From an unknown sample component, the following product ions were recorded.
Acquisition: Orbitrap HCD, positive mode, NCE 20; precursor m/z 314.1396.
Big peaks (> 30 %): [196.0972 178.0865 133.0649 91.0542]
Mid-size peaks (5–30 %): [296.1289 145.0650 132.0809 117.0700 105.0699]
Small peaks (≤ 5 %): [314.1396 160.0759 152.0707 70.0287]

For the [M+H]+ case the neutral comes to 314.1396 - 1.0073 = 313.1323 Da.
Entry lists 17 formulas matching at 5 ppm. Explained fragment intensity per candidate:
C15H20FNO5 -0.7 ppm, 100%
C11H19N7O2S +0.7 ppm, 88%
C18H19NO4 +2.9 ppm, 100%
Fragment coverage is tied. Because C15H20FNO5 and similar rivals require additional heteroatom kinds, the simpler C18H19NO4 is chosen (+2.9 ppm; RDBE 10).
Fragment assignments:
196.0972 C10H14NO3+, loss of C8H6O
178.0865 C10H12NO2+, loss of C8H8O2
145.0650 C10H9O+, loss of C8H11NO3
133.0649 C9H9O+, loss of C9H11NO3
91.0542 C7H7+, loss of C11H13NO4; benzyl/tropylium
Parts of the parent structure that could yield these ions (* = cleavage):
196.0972 *N(O)CC(Cc1ccccc1)C(=O)O
145.0650 *CC(Cc1ccccc1)C(*)=O
133.0649 *C(=O)C(*)Cc1ccccc1
The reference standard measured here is CPA inhibitor, C18H19NO4, C(=O)(Cc1ccccc1)N(O)CC(Cc1ccccc1)C(=O)O.
Why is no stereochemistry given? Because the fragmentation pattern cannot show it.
